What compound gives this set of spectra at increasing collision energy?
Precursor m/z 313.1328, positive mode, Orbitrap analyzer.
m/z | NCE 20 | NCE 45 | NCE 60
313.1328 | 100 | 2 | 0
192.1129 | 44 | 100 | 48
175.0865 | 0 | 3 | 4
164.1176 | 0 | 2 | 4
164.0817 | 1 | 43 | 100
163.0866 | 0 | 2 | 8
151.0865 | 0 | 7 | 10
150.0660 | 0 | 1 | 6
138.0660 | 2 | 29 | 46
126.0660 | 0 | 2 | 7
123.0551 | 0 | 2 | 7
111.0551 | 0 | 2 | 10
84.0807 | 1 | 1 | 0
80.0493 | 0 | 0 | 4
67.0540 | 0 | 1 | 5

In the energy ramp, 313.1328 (C13H21N4O3S+) starts as the base peak and 164.0817 (C8H10N3O+) ends as it.
Adduct: [M+H]+
Formula: C13H20N4O3S
Smiles: Cn1ccnc(N2CCCC(NS(=O)(=O)C3CC3)C2)c1=O
